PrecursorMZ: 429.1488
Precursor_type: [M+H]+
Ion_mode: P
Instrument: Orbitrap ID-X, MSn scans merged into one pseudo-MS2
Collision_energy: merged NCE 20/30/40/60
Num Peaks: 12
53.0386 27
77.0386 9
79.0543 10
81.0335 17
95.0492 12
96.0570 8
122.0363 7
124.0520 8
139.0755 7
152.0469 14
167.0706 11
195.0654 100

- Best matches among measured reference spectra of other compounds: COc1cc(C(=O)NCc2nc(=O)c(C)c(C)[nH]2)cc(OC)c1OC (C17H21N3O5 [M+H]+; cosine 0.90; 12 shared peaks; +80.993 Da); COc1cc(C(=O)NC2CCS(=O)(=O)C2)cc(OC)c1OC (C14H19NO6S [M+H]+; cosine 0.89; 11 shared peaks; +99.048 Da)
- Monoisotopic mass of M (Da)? 428.1406
- Which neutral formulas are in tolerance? C21H29ClO5S (-2.1 ppm), C22H24N2O5S (+2.2 ppm), C14H20N8O8 (+2.6 ppm), C14H29ClN6O3S2 (-3.7 ppm); 115 CHNOPSFCl formulas within 5 ppm
- Formula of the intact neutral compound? C22H24N2O5S
- What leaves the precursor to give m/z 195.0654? C12H14N2OS
- List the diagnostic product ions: 77.0386 = phenyl
- Structure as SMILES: COCCN(C(=O)c1cc(OC)c(OC)c(OC)c1)c1nc(-c2ccccc2)cs1
- Molecule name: Eact
